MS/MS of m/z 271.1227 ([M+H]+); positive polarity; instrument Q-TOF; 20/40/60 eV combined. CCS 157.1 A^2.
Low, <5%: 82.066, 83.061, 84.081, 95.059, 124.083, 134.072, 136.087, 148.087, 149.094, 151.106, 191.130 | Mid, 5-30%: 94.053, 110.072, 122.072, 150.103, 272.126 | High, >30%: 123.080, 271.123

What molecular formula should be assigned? C11H18N4O2S
Propose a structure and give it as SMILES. Cc1cc(NCC2CCN(S(C)(=O)=O)C2)ncn1
